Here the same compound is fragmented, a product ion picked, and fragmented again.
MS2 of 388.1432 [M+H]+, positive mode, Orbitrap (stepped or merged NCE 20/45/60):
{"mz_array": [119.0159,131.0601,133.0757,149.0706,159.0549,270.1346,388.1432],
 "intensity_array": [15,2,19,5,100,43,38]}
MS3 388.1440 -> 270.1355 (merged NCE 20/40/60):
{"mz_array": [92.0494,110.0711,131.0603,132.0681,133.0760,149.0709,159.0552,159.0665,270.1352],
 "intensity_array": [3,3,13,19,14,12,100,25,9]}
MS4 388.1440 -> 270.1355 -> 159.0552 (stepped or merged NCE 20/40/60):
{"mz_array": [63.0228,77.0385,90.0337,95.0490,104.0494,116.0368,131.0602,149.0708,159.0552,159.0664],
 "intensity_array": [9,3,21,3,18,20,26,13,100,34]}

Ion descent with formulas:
C18H22N5O3S+ -(C4H6O2S)-> C14H16N5O+ -(C5H9N3)-> C9H7N2O+
Chemical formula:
C18H21N5O3S
Best-matching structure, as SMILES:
N(C(=O)c1ccc2c(c1)ncn2C)c1c(C)nn(C2CCS(=O)(=O)C2)c1C
